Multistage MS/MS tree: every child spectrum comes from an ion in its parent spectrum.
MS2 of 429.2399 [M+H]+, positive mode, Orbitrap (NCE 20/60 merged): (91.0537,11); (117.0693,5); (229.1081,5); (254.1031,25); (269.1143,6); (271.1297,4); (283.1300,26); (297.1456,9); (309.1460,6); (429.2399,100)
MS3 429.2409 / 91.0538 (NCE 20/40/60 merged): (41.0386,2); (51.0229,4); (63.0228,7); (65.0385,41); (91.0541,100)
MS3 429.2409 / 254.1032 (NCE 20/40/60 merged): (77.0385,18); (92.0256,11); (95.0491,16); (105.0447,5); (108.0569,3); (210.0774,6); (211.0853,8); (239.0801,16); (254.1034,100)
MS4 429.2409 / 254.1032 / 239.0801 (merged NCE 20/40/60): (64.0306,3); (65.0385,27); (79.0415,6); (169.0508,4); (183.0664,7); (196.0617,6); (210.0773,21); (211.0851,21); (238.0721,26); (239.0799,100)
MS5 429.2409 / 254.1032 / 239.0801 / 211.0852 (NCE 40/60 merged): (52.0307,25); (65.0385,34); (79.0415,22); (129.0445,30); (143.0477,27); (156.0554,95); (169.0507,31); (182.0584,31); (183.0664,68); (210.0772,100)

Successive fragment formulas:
C25H29N6O+, minus C18H22N6O gives C7H7+
C25H29N6O+, minus C12H17N gives C13H12N5O+, minus CH3 gives C12H9N5O+, minus CO gives C11H9N5+
formula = C25H28N6O
smiles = c1(OC)ccc(Nc2nc(N3CCC(Cc4ccccc4)CC3)nc3c2cnn3C)cc1
